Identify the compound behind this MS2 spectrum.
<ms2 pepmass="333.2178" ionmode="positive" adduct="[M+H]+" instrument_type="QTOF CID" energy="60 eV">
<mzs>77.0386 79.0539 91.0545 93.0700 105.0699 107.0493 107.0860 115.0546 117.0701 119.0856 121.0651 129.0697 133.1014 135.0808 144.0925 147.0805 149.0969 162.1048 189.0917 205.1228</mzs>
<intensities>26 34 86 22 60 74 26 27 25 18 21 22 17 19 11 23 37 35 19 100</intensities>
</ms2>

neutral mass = 332.2100
precursor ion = C19H29N2O3+
fragments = 205.1228 C13H17O2+; 162.1048 C11H14O+; 115.0546 C9H7+; 105.0699 C8H9+; 91.0545 C7H7+
diagnostic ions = 91.0545 = benzyl/tropylium; 77.0386 = phenyl
formula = C19H28N2O3
rdbe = 7
groups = amide; lactam; phenol; benzene ring
smiles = CC(C)c1cc(C(=O)NC2CCC(=O)N(C)C2)c(O)c(C(C)C)c1
